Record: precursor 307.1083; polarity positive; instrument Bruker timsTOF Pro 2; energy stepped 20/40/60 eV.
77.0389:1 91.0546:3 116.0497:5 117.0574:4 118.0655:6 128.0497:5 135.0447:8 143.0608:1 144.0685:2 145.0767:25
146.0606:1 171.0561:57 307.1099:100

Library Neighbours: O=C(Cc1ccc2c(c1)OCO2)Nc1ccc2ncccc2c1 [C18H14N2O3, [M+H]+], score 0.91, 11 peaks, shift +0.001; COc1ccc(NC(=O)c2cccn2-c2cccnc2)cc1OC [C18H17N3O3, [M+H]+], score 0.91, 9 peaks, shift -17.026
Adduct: [M+H]+
Neutral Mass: 306.1004
Formula: C18H14N2O3
Fragments: 171.0561 C10H7N2O+; 145.0767 C9H9N2+; 135.0447 C8H7O2+; 128.0497 C9H6N+; 118.0655 C8H8N+
Groups: amide, benzene ring, pyridine
Smiles: O=C(Cc1ccc2c(c1)OCO2)Nc1cnc2ccccc2c1
